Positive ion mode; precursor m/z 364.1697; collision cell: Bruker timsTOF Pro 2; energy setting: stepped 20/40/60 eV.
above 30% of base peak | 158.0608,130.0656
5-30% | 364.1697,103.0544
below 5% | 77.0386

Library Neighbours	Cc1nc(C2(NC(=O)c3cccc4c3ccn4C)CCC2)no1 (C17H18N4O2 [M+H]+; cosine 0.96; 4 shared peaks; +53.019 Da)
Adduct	[M+H]+
Formula	C18H25N3O3S
Fragments	158.0608 C10H8NO+, 130.0656 C9H8N+
Diagnostic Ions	77.0386 = phenyl
Rdbe	8
Groups	amide; sulfonamide; benzene ring; indole; piperidine
Smiles	CCN(C1CCN(C(=O)c2cccc3c2ccn3C)CC1)S(C)(=O)=O
Name	N-ethyl-N-[1-(1-methyl-1H-indole-4-carbonyl)piperidin-4-yl]methanesulfonamide
